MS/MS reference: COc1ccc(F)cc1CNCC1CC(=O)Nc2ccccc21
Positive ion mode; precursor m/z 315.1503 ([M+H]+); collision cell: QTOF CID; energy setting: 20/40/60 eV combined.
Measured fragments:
peak_mz;height %;annotation
83.0295;15;C5H4F+
91.0549;2;
109.0456;86;C7H6F+
111.0612;8;C7H8F+
139.0563;100;C8H8FO+
315.1505;10;C18H20FN2O2+
CCS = 170.6
